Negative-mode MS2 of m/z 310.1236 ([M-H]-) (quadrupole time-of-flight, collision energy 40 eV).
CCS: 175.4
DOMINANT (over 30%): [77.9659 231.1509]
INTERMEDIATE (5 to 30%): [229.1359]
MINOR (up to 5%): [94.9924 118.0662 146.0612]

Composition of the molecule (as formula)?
C14H21N3O3S
Parent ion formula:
C14H20N3O3S-
SMILES:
Cc1ccc(CNC(=O)C2CCN(S(N)(=O)=O)CC2)cc1
